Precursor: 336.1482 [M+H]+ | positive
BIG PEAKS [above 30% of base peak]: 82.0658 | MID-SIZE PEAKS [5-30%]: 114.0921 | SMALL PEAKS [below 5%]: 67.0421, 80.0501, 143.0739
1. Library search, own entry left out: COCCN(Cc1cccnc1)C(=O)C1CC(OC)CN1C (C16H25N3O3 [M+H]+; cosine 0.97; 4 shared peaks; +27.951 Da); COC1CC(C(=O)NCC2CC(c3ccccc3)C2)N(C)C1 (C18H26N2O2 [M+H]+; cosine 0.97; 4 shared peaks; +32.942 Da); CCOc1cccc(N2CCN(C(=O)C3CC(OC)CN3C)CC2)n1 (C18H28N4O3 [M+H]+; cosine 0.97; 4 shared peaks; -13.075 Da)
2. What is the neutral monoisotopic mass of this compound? 335.1401
3. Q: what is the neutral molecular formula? C17H22ClN3O2
4. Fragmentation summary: 114.0921 C6H12NO+; 82.0658 C5H8N+; 80.0501 C5H6N+
5. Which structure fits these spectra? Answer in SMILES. COC1CC(C(=O)NCCc2c[nH]c3ccc(Cl)cc23)N(C)C1
6. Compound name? (2S,4S)-N-[2-(5-chloro-1H-indol-3-yl)ethyl]-4-methoxy-1-methylpyrrolidine-2-carboxamide
7. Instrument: Bruker timsTOF Pro 2
8. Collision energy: 60 eV
9. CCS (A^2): 174.5
